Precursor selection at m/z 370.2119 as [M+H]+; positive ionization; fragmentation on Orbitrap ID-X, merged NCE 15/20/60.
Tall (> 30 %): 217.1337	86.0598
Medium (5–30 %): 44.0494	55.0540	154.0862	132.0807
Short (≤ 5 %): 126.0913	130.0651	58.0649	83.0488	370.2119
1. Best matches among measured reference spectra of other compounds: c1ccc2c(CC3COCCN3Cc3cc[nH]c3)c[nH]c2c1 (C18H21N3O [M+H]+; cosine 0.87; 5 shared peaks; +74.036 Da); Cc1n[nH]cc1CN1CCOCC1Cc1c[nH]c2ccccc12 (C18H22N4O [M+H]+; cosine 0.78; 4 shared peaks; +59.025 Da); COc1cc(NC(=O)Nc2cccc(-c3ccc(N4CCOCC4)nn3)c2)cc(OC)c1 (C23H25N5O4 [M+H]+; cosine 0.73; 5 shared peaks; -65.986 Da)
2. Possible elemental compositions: C15H28N7O2P (+1.1 ppm), C21H27N3O3 (-1.7 ppm), C14H33ClN5O2P (-3.8 ppm), C16H30F3N3OS (-4.2 ppm); 23 CHNOPSFCl formulas within 5 ppm
3. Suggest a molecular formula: C21H27N3O3
4. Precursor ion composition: C21H28N3O3+
5. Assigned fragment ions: 217.1337 C13H17N2O+; 86.0598 C4H8NO+; 44.0494 C2H6N+
6. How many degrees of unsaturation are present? 10
7. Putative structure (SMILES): CC(NC(=O)C1CCC1)C(=O)N1CCOCC1Cc1c[nH]c2ccccc12
